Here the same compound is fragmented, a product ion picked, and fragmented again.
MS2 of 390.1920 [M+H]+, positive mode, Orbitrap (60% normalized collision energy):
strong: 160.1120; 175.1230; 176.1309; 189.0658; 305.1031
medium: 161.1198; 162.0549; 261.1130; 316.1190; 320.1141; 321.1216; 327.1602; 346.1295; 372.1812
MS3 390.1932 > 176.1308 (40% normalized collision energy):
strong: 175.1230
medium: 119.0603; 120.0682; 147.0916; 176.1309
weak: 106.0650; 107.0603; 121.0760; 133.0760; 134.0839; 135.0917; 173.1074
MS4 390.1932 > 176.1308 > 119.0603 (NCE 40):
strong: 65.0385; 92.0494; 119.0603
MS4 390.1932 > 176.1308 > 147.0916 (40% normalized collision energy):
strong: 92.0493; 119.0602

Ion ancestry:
C22H24N5O2+ -(C11H8N3O2)-> C11H16N2+ -(C4H9)-> C7H7N2+
C22H24N5O2+ -(C11H8N3O2)-> C11H16N2+ -(C2H5)-> C9H11N2+
1. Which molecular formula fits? C22H23N5O2
2. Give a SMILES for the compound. C1CCCN(c2ccc(Nc3nccc(Nc4cccc(C(=O)O)c4)n3)cc2)C1
